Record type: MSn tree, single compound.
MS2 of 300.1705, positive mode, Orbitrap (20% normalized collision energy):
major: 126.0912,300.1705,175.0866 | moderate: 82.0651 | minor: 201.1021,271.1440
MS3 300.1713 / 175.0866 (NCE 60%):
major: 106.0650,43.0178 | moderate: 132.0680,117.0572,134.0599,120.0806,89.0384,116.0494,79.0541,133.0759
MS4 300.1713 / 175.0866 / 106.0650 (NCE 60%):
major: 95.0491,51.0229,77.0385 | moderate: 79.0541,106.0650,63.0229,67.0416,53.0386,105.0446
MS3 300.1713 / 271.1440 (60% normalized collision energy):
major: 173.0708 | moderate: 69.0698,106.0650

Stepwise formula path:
C17H22N3O2+, minus C7H11NO gives C10H11N2O+, minus C3H3NO gives C7H8N+
C17H22N3O2+, minus CH3N gives C16H19N2O2+
Q: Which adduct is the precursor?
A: [M+H]+
Q: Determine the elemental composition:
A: C17H21N3O2
Q: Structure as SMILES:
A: Cc1ncc(-c2ccc(NC(=O)CCC3CCNC3)cc2)o1
